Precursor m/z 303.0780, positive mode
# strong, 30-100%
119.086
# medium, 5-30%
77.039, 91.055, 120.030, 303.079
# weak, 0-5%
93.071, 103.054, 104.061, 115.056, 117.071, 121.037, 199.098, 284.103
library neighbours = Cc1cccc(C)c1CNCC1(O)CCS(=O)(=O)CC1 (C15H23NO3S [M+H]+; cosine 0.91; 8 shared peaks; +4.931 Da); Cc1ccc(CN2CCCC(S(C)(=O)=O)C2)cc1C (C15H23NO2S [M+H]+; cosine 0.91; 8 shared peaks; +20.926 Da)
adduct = [M+Na]+
formula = C13H16N2O3S
diagnostic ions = 91.055 = benzyl/tropylium; 77.039 = phenyl
groups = sulfone, benzene ring
smiles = Cc1ccc(C)c(CS(=O)(=O)Cc2nnc(C)o2)c1
instrument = Bruker timsTOF Pro 2
collision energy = 20/40/60 eV combined
ccs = 169.5
